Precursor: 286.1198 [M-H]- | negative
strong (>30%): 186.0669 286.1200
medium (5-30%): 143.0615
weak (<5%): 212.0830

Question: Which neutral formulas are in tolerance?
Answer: C15H17N3O3 (+0.3 ppm), C7H19ClFN7O2 (-0.7 ppm), C8H14FN9O2 (+5.7 ppm), C9H19F2N3O5 (-7.7 ppm); 28 CHNOPSFCl formulas within 10 ppm
Question: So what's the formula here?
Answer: C15H17N3O3
Question: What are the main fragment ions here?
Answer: 212.0830 C12H10N3O-, 186.0669 C10H8N3O-, 143.0615 C9H7N2-
Question: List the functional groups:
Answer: carboxylic acid, amide, benzene ring, imidazole
Question: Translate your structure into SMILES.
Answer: CC(NC(=O)c1ccc(-n2ccnc2)cc1)C(C)C(=O)O
Question: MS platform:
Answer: Bruker timsTOF Pro 2
Question: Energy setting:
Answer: 20/40/60 eV combined
Question: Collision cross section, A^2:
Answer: 174.7
